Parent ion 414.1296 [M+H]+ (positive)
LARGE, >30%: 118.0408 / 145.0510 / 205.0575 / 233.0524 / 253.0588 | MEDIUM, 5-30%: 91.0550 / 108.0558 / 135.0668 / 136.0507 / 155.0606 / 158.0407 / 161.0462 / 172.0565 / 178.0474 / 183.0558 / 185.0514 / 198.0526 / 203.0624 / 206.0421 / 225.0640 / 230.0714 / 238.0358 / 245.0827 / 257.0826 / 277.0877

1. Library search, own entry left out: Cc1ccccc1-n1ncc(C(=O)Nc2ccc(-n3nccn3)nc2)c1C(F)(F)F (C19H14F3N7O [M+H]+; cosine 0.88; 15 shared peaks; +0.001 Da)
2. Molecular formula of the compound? C19H14F3N7O
3. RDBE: 15
4. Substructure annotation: amide; benzene ring; pyridine; pyrazole; trifluoromethyl
5. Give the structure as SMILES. Cc1cccc(-n2ncc(C(=O)Nc3ccc(-n4nccn4)nc3)c2C(F)(F)F)c1
6. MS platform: Bruker timsTOF Pro 2
7. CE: 60 eV
8. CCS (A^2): 196.0
